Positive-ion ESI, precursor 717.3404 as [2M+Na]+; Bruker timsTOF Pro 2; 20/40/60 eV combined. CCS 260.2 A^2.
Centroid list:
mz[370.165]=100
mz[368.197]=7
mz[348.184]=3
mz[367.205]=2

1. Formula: C20H21N5O
2. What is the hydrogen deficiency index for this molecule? 13
